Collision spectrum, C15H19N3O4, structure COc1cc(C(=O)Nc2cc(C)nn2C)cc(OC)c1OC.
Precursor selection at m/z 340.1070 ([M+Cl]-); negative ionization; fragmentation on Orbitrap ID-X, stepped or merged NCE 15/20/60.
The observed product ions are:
304.130 100 C15H18N3O4-
289.107 2 C14H15N3O4-
274.083 26 C13H12N3O4-
259.060 10
232.113 2
137.024 5
135.032 2
